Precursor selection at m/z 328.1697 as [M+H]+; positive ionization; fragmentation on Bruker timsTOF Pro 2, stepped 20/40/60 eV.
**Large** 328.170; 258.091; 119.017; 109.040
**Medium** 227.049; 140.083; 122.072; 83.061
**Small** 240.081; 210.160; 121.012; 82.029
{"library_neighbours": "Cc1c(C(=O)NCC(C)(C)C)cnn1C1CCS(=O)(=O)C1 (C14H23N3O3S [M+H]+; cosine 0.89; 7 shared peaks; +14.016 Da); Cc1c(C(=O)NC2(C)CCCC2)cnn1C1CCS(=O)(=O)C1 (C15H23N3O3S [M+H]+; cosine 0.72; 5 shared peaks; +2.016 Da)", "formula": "C15H25N3O3S", "fragments": "258.091 C10H16N3O3S+; 119.017 C4H7O2S+; 109.040 C5H5N2O+", "smiles": "CCC(CC)N(C)C(=O)c1cnn(C2CCS(=O)(=O)C2)c1C", "name": "1-(1,1-dioxo-1lambda6-thiolan-3-yl)-N,5-dimethyl-N-(pentan-3-yl)-1H-pyrazole-4-carboxamide"}
